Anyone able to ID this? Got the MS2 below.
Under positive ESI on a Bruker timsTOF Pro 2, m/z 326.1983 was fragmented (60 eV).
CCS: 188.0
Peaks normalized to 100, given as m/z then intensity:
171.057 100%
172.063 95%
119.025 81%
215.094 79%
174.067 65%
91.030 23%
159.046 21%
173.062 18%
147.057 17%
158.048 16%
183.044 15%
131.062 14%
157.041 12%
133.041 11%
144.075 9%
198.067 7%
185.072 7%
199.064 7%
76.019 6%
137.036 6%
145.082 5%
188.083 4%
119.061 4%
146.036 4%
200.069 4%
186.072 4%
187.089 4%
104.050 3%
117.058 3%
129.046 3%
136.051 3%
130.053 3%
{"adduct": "[M+H]+", "formula": "C18H23N5O", "name": "N-[6-(3,5-dimethyl-1H-pyrazol-1-yl)pyridin-3-yl]-6,6-dimethyl-3-azabicyclo[3.1.0]hexane-3-carboxamide", "smiles": "Cc1cc(C)n(-c2ccc(NC(=O)N3CC4C(C3)C4(C)C)cn2)n1"}
